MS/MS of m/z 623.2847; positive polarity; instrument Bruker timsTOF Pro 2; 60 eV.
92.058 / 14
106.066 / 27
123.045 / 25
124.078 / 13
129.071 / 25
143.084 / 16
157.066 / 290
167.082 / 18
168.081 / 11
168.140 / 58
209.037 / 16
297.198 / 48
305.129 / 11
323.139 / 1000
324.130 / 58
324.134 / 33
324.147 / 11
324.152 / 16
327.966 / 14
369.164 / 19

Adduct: [2M+Na]+
Formula: C17H20N2O3
Fragments: 157.066 C11H9O+
Smiles: O=C(NCC1(O)CCC1)NC(c1ccccc1)c1ccco1
